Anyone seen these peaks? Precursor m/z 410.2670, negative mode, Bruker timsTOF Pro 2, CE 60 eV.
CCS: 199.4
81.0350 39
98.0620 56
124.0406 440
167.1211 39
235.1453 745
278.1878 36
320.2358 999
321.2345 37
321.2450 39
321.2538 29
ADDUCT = [M+HCOO]-
NEUTRAL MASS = 365.2678
CANDIDATE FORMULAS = C17H36FN3O4 (-0.5 ppm), C13H35N9OS (+0.7 ppm), C20H35N3O3 (+2.6 ppm), C18H37F2N3S (+3.2 ppm); 18 CHNOPSFCl formulas within 10 ppm
FORMULA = C20H35N3O3
FRAGMENTS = 320.2358 C18H30N3O2-, 278.1878 C15H24N3O2-, 235.1453 C13H19N2O2-, 124.0406 C6H6NO2-, 98.0620 C5H8NO-, 81.0350 C5H5O-
SMILES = CC(O)C(NC(=O)C1CC1)C(=O)NCC1(N2CCCCC2)CCCCC1
